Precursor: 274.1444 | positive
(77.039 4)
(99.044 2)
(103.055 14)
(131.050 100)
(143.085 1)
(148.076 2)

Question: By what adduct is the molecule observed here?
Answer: [M+H]+
Question: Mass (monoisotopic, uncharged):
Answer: 273.1365
Question: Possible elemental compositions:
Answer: C11H22F3NOS (-1.1 ppm), C16H19NO3 (+2.3 ppm), C14H16FN5 (-6.8 ppm); 13 CHNOPSFCl formulas within 10 ppm
Question: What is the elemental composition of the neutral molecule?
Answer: C16H19NO3
Question: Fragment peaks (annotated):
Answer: 131.050 C9H7O+, 103.055 C8H7+, 77.039 C6H5+
Question: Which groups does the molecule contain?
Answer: amide; benzene ring; furan
Question: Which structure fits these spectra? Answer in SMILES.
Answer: CCOC1CC(C(=O)NCc2coc3ccccc23)C1
Question: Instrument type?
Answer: Bruker timsTOF Pro 2
Question: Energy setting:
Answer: 40 eV
